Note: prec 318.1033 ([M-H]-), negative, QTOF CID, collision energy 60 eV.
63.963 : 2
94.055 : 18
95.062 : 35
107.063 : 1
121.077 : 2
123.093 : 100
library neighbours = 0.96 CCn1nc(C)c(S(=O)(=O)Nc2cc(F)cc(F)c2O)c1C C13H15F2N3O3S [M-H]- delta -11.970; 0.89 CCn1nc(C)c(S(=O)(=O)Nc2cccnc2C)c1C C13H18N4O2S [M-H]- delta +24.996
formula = C14H17N5O2S
fragments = 123.093 C7H11N2-; 95.062 C5H7N2-; 94.055 C5H6N2-
name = 1-ethyl-3,5-dimethyl-N-{pyrazolo[1,5-a]pyridin-3-yl}-1H-pyrazole-4-sulfonamide
smiles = CCn1nc(C)c(S(=O)(=O)Nc2cnn3ccccc23)c1C
